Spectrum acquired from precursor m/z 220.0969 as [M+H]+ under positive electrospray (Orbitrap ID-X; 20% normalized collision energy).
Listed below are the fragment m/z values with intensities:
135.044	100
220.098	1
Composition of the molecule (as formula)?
C12H13NO3
Key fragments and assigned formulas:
135.044 C8H7O2+
Any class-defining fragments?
135.044 = methylenedioxybenzyl or methoxybenzoyl
DBE:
7
Assign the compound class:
Benzoic acids and derivatives
Functional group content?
amide; imide; methoxy; benzene ring
Canonical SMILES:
C1(=O)CCCN1C(=O)c1ccc(OC)cc1
Compound:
aniracetam
